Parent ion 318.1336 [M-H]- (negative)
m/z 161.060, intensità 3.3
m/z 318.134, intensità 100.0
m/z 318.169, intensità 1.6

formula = C17H21NO5
rdbe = 8
smiles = CCOCCCN1C(=O)C(O)=C(C(C)=O)C1c1ccc(O)cc1
instrument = Orbitrap ID-X
collision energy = NCE 20%
